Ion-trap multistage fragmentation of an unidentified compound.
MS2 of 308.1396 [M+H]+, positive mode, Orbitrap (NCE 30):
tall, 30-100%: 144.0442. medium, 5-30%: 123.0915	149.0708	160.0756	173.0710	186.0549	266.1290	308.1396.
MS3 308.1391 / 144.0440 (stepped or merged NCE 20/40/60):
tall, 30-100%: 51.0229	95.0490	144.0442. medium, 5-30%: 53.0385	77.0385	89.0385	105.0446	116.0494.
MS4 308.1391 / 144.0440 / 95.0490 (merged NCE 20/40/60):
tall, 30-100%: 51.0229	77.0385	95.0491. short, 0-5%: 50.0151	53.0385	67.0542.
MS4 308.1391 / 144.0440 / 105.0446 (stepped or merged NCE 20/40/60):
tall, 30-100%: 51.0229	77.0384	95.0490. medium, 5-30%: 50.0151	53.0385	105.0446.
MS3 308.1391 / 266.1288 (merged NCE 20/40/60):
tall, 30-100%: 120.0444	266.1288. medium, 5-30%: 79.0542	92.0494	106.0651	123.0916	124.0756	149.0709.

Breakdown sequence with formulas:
C18H18N3O2+, minus C9H12N2O gives C9H6NO+
C18H18N3O2+, minus C2H2O gives C16H16N3O+
Question: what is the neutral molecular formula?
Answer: C18H17N3O2
Question: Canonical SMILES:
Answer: Cc1cc(C)nc(NC(=O)c2c(-c3ccccc3)noc2C)c1
Question: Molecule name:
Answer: N-(4,6-dimethylpyridin-2-yl)-5-methyl-3-phenyl-1,2-oxazole-4-carboxamide
